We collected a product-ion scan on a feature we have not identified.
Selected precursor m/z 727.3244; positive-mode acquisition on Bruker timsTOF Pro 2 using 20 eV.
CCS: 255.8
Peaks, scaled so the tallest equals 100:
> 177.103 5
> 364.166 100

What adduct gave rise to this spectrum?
[2M+H]+
Which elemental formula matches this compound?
C21H21N3O3
2D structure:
C(=O)(Cc1c[nH]c2ccc(OC)cc12)Nc1ccccc1N1CCCC1=O
